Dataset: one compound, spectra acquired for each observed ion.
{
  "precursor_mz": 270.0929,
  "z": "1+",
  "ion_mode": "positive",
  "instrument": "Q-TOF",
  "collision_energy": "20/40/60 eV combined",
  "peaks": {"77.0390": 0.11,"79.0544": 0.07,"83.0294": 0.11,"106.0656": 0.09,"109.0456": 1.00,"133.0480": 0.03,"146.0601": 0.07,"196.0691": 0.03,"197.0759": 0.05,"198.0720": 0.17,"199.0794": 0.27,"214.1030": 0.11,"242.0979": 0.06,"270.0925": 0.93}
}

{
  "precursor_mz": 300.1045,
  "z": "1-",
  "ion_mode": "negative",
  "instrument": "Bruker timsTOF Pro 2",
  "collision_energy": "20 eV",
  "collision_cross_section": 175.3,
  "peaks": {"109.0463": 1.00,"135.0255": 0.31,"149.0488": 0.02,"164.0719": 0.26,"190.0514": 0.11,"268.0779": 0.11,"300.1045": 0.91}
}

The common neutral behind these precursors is 301.1118 from 270.0929 as [M+H-CH3OH]+; 301.1118 from 300.1045 as [M-H]-.
{"formula": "C17H16FNO3", "fragments": "from the [M-H]- precursor, 268.0779 C16H11FNO2-; 190.0514 C10H8NO3-; 164.0719 C9H10NO2-; 135.0255 C8H4FO-; 109.0463 C7H6F-", "smiles": "COC(=O)c1ccc(C)c(NC(=O)Cc2ccc(F)cc2)c1"}
